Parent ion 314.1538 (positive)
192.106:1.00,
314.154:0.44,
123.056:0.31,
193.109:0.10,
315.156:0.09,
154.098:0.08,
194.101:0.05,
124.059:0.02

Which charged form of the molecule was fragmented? [M+H]+
Which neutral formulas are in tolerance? C22H19NO (-0.4 ppm), C14H23N3O3S (+1.6 ppm), C10H22F2N5O2P (-4.5 ppm), C15H16FN7 (+4.5 ppm); 34 CHNOPSFCl formulas within 10 ppm
Anyone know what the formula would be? C14H23N3O3S
Can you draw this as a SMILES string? CCc1cc(C(=O)N(C)C2CCCCC2S(C)(=O)=O)[nH]n1
MS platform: Bruker timsTOF Pro 2
Energy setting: 20 eV
CCS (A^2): 170.2
